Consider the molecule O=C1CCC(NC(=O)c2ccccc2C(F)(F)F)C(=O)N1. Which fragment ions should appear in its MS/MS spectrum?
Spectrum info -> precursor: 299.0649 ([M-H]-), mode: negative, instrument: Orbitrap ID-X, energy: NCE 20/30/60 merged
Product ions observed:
41.9981[23]
82.0295[11]
110.0245[9]
128.0351[5]
145.0265[26]
153.0303[31]
158.0609[4]
299.0650[100]
